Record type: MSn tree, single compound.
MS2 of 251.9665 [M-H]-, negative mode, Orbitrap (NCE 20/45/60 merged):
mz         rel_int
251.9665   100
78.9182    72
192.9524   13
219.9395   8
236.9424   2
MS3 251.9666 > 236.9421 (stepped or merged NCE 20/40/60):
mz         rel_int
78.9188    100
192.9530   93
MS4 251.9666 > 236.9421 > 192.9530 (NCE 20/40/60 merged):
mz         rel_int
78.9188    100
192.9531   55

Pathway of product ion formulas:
C10H7BrNO2- -(CH3)-> C9H4BrNO2- -(CO2)-> C8H4BrN-
1. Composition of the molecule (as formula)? C10H8BrNO2
2. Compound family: Indoles and derivatives
3. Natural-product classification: Alkaloids / Tryptophan alkaloids
4. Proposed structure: COC(=O)c1c[nH]c2cc(Br)ccc12
5. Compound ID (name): Methyl 6-bromo-1H-indole-3-carboxylate
6. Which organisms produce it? Iotrochota purpurea
